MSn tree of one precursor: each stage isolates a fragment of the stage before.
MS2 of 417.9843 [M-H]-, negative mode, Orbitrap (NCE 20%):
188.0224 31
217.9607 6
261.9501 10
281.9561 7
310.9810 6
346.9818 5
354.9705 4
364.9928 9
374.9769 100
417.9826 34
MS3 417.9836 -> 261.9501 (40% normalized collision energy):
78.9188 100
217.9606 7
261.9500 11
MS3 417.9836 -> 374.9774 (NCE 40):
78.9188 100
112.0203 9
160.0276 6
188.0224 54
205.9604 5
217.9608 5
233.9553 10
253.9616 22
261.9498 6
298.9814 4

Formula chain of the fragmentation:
C17H10BrFN3O4- -(C6H5FN2O2)-> C11H5BrNO2-
C17H10BrFN3O4- -(CHNO)-> C16H9BrFN2O3-
FORMULA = C17H11BrFN3O4
CLASS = Benzene and substituted derivatives / Halobenzenes
SMILES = O=C1CC2(C(=O)N1)C(=O)N(Cc1ccc(Br)cc1F)C(=O)c1cccn12
NAME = Ranirestat
